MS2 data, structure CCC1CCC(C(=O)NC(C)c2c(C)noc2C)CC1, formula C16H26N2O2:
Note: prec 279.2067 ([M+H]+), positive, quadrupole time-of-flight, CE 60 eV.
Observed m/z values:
> mz 67.042 abund 0.19 C4H5N+
> mz 69.070 abund 0.16 C5H9+
> mz 77.039 abund 0.39 C6H5+
> mz 79.054 abund 0.20 C6H7+
> mz 80.050 abund 0.55 C5H6N+
> mz 81.057 abund 0.28 C5H7N+
> mz 82.065 abund 1.00 C5H8N+
> mz 84.045 abund 0.08 C4H6NO+
Collision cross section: 174.6
